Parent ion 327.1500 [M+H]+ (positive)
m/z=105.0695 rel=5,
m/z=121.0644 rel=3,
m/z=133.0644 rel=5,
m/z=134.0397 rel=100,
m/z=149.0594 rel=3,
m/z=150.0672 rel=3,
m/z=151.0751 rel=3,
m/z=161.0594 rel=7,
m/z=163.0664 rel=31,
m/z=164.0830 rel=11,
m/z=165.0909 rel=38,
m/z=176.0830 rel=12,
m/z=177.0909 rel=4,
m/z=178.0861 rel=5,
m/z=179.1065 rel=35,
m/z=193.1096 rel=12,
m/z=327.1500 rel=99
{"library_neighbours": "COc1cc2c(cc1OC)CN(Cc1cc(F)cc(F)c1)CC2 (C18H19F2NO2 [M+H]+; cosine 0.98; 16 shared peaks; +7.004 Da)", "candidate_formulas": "C19H19FN2O2 (-1.0 ppm), C20H23O2P (-2.6 ppm), C12H19FN8S (-3.1 ppm), C12H16F2N8O (+3.7 ppm), C14H22N4O3S (+4.5 ppm); 23 CHNOPSFCl formulas within 5 ppm", "formula": "C19H19FN2O2", "groups": "methoxy; tertiary amine; nitrile; benzene ring; aryl fluoride", "smiles": "COc1cc2c(cc1OC)CN(Cc1ccc(C#N)cc1F)CC2", "instrument": "Orbitrap ID-X", "collision_energy": "NCE 20/30/60 merged"}
